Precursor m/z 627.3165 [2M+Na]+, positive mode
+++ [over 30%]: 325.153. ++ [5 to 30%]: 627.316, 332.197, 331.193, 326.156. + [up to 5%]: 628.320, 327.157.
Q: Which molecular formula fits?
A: C17H22N2O3
Q: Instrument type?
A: Bruker timsTOF Pro 2
Q: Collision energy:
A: 20/40/60 eV combined
Q: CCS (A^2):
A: 254.9
